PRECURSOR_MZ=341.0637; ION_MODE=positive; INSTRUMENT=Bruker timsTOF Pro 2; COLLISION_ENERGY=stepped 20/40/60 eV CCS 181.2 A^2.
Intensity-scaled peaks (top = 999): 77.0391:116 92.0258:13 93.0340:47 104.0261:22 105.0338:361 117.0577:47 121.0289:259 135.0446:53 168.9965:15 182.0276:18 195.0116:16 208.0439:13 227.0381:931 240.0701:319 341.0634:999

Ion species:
[M+H]+
Deduce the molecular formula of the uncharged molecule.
C14H16N2O4S2
Which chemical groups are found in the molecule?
amide, methoxy, benzene ring, thiazole
Substance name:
4-(2-methoxyethanesulfonyl)-N-methyl-N-(1,3-thiazol-2-yl)benzamide
Top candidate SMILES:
COCCS(=O)(=O)c1ccc(C(=O)N(C)c2nccs2)cc1
